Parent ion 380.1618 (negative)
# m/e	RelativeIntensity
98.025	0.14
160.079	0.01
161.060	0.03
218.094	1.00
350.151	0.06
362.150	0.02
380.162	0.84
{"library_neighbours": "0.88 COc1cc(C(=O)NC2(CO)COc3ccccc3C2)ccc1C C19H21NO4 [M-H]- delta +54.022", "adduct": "[M-H]-", "candidate_formulas": "C21H23N3O4 (+0.6 ppm), C16H26F3N3O2S (-1.9 ppm), C11H26F3N5O4S (+8.7 ppm), C16H21F2N7O2 (-8.9 ppm); 79 CHNOPSFCl formulas within 10 ppm", "formula": "C21H23N3O4", "neutral_losses": "CH2O (formaldehyde) to 350.151", "smiles": "O=C(NC1(CO)COc2ccccc2C1)C1CC(=O)N(Cc2ccccn2)C1", "instrument": "Bruker timsTOF Pro 2", "collision_energy": "20 eV", "ccs": "192.9"}
